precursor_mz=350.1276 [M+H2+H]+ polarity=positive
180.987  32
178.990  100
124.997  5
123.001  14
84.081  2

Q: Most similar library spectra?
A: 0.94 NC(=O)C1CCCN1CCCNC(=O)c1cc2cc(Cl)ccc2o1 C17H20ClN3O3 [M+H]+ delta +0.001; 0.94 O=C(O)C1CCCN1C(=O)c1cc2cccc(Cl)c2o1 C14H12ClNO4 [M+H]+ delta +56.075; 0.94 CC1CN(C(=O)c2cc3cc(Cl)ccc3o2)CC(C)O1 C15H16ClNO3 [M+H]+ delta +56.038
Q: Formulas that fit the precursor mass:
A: C14H19ClFN3O4 (-0.4 ppm), C15H17N5O3S (-1.5 ppm), C14H25Cl2F2NS (-1.8 ppm), C15H14FN5O4 (+4.9 ppm); 82 CHNOPSFCl formulas within 10 ppm
Q: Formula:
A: C15H17N5O3S
Q: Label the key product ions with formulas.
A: 178.990 C7H3N2O2S+
Q: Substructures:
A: methoxy; nitrile; sulfonamide; benzene ring
Q: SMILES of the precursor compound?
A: COCc1nc2n(n1)CCCC2NS(=O)(=O)c1ccc(C#N)cc1
Q: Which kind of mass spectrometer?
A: Bruker timsTOF Pro 2
Q: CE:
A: 60 eV
Q: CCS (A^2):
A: 186.7
